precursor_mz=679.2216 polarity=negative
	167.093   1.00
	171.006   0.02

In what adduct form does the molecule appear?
[2M-H]-
Which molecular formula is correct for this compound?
C15H15F3N4O2
Give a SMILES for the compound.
O=C(Cc1cc(F)c(F)cc1F)N1CCCC(c2nc(=O)[nH][nH]2)C1
MS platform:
Bruker timsTOF Pro 2
CE:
60 eV
Collision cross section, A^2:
244.7
